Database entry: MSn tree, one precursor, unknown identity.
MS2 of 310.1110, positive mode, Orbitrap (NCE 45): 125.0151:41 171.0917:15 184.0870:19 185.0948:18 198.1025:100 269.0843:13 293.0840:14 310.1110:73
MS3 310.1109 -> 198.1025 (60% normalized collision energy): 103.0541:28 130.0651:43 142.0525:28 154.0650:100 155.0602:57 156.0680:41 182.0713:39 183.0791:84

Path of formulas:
C18H17ClN3+ -(C6H5Cl)-> C12H12N3+
1. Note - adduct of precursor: [M+H]+
2. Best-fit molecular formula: C18H16ClN3
3. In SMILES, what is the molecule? c1ccc(C)c2c1-c1cc(C)nn1C(c1ccc(Cl)cc1)N2
